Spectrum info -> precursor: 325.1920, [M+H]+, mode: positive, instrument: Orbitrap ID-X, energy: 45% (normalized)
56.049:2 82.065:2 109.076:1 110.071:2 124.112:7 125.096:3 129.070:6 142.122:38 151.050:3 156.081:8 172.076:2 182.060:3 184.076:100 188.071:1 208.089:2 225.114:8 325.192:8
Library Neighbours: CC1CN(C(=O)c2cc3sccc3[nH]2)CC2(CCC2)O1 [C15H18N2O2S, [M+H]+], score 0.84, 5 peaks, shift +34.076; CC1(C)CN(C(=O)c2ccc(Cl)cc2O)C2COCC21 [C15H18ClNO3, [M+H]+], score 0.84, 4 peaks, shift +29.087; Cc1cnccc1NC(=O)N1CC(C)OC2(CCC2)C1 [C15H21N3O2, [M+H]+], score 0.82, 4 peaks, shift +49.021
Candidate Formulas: C19H29ClO2 (-2.7 ppm), C20H24N2O2 (+2.9 ppm), C10H22F2N8O2 (+4.1 ppm); 15 CHNOPSFCl formulas within 5 ppm
Formula: C20H24N2O2
Smiles: CCC1(CO)CCN(C(=O)c2cncc(-c3ccccc3)c2)CC1
